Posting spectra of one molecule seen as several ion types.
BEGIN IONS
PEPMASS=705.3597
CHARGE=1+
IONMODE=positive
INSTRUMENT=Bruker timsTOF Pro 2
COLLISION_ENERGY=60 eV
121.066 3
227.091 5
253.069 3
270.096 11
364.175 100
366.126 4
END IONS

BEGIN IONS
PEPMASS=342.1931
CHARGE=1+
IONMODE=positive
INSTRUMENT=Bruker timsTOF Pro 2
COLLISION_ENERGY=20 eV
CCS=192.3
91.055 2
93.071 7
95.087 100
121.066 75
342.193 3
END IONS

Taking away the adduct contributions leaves 341.1852 from 705.3597 as [2M+Na]+, 341.1858 from 342.1931 as [M+H]+.
Formula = C18H23N5O2
Fragments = from the [M+H]+ precursor, 121.066 C8H9O+, 95.087 C7H11+, 93.071 C7H9+
Smiles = COc1ccc(Cn2cnc(NC(=O)NC(C3CC3)C3CC3)n2)cc1
